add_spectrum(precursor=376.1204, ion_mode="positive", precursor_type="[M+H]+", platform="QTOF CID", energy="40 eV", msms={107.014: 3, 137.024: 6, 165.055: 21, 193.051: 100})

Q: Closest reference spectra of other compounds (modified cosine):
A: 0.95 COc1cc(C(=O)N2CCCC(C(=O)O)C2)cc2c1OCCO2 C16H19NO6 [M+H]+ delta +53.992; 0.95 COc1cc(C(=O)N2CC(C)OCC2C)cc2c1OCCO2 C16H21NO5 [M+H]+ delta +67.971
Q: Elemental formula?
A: C19H18FNO6
Q: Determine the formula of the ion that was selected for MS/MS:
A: C19H19FNO6+
Q: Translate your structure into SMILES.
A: O(C)c1cc(C(=O)NC(Cc2ccc(F)cc2)C(=O)O)cc2c1OCCO2
